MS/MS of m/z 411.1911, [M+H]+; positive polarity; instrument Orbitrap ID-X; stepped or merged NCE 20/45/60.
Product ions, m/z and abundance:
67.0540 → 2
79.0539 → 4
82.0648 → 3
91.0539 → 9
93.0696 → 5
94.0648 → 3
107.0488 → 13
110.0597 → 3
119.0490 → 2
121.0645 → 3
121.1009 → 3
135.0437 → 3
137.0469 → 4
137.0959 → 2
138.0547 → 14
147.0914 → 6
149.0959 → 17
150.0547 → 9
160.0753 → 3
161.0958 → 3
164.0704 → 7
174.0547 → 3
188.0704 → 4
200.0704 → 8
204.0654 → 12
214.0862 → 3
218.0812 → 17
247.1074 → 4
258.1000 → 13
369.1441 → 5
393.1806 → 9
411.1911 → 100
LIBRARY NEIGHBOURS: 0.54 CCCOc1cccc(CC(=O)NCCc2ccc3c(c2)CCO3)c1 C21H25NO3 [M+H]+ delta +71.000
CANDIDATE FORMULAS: C23H26N2O5 (-0.8 ppm), C13H30ClF3N6OS (-1.0 ppm), C16H32ClN4O4P (-2.8 ppm), C16H28F6N2OS (+2.9 ppm), C12H28ClN10O2P (+3.8 ppm); 62 CHNOPSFCl formulas within 5 ppm
FORMULA: C23H26N2O5
DIAGNOSTIC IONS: 91.0539 = benzyl/tropylium
SMILES: CC(C)c1ccc(OCC(=O)NCC2CC(=O)N(c3ccc4c(c3)OCO4)C2)cc1
